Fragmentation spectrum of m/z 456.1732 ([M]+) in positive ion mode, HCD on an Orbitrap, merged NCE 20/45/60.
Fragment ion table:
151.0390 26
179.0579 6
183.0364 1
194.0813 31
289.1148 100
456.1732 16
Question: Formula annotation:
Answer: C28H27NO3P+
Question: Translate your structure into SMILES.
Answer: COc1cc(C(=O)NCC[P+](c2ccccc2)(c2ccccc2)c2ccccc2)ccc1O
